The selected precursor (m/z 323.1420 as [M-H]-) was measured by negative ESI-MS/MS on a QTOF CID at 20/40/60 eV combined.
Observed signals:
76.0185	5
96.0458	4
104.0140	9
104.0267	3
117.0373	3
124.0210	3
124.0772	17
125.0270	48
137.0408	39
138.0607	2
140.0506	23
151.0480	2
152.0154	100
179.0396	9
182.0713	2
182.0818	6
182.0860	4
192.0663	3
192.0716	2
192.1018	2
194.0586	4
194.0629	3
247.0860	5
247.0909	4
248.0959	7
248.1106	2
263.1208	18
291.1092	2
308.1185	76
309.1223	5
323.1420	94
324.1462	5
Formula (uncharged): C16H21FN2O4. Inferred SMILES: C1CCC(C(=O)OC)N1CCC(=O)Nc1ccc(OC)c(F)c1. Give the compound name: methyl 1-{2-[(3-fluoro-4-methoxyphenyl)carbamoyl]ethyl}pyrrolidine-2-carboxylate.
